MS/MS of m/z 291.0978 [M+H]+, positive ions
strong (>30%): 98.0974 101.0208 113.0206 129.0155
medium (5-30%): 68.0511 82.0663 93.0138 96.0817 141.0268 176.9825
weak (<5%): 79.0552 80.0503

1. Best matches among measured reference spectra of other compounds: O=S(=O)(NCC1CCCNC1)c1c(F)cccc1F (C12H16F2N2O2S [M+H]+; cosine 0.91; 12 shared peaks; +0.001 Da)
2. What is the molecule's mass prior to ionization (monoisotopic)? 290.0901
3. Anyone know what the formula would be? C12H16F2N2O2S
4. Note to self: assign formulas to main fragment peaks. 176.9825 C6H3F2O2S+, 113.0206 C6H3F2+, 98.0974 C6H12N+, 96.0817 C6H10N+, 82.0663 C5H8N+
5. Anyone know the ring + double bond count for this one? 5
6. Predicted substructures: secondary amine, sulfonamide, benzene ring, pyrrolidine, aryl fluoride
7. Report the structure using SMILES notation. O=S(=O)(NCCC1CCNC1)c1c(F)cccc1F
8. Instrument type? Bruker timsTOF Pro 2
9. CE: 60 eV
10. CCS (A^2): 160.5
